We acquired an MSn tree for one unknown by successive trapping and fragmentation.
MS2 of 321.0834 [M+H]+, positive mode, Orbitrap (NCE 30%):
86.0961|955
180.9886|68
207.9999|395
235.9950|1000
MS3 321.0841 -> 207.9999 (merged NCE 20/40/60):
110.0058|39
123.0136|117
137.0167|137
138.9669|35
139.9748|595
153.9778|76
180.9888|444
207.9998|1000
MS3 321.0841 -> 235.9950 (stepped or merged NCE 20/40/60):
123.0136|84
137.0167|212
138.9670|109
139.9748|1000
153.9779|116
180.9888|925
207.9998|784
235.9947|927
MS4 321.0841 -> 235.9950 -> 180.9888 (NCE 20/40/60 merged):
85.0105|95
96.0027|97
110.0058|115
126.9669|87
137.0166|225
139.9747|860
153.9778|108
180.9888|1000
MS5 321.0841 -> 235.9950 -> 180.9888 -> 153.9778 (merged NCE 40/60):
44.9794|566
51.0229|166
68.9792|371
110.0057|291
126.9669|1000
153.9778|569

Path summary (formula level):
C14H17N4OS2+ -(C6H11NO)-> C8H6N3S2+
C14H17N4OS2+ -(C5H11N)-> C9H6N3OS2+ -(C2HNO)-> C7H5N2S2+ -(CHN)-> C6H4NS2+
Elemental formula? C14H16N4OS2
Please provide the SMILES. Oc1c(C(c2ccsc2)N2CCCCC2)sc2ncnn12
